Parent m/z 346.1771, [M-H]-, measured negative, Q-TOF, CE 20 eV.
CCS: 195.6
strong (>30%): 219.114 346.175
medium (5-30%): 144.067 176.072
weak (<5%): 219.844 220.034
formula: C18H25N3O4
fragments: 219.114 C12H15N2O2-; 176.072 C10H10NO2-
rdbe: 8
smiles: Cc1ccc(O)c(C(=O)N2CCN(C(=O)CN3CCOCC3)CC2)c1
name: 1-[4-(2-hydroxy-5-methylbenzoyl)piperazin-1-yl]-2-(morpholin-4-yl)ethan-1-one
